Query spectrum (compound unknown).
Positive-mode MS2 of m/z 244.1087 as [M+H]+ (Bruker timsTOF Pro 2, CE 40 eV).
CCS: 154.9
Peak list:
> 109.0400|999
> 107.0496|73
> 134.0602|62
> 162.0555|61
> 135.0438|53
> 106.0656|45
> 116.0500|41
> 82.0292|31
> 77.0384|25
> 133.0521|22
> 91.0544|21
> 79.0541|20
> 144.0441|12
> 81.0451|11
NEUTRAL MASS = 243.1008
PRECURSOR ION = C13H14N3O2+
FRAGMENTS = 162.0555 C9H8NO2+; 134.0602 C8H8NO+; 109.0400 C5H5N2O+; 107.0496 C7H7O+; 106.0656 C7H8N+
DIAGNOSTIC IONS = 107.0496 = hydroxybenzyl; 91.0544 = benzyl/tropylium; 77.0384 = phenyl
FORMULA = C13H13N3O2
RDBE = 9
GROUPS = amide, phenol, benzene ring, pyrazole
SMILES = Cn1cc(C(=O)N2Cc3ccc(O)cc3C2)cn1
